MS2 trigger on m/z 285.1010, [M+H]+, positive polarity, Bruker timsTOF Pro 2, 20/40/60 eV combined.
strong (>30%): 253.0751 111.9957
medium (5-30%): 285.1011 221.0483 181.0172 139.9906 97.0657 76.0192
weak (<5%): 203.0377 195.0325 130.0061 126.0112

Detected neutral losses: CH4O (methanol) to 253.0751. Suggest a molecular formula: C13H17ClN2O3. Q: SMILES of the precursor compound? COCC1CC(OC)CN1C(=O)c1ccc(Cl)cn1.
